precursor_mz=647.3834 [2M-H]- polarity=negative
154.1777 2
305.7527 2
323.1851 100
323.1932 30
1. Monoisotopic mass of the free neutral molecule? 324.1950
2. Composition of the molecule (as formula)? C19H24N4O
3. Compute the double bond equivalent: 10
4. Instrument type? Bruker timsTOF Pro 2
5. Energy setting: stepped 20/40/60 eV
6. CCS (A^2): 272.4
